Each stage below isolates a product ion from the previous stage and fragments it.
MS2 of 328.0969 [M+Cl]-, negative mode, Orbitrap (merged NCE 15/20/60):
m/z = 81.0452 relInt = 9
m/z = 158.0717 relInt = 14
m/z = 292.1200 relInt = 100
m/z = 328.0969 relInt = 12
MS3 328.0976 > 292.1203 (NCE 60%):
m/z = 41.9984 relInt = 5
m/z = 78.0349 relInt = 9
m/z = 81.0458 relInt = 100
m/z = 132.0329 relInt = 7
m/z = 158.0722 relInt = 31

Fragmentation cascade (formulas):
C16H15ClN5O- -(ClH)-> C16H14N5O-
1. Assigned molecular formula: C16H15N5O
2. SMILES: c1(C)nccn1-c1ccc(CNC(=O)c2cccnc2)cn1
